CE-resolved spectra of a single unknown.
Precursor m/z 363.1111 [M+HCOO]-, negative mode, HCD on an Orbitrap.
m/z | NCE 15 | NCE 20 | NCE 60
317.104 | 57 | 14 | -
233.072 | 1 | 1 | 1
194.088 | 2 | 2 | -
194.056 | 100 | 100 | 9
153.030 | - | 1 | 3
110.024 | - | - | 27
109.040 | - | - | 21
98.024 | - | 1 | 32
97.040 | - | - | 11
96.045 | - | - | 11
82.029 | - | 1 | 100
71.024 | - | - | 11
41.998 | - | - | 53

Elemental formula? C15H15FN4O3. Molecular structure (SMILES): Cc1noc(CNC(=O)C2CC(=O)N(c3ccc(F)cc3)C2)n1.
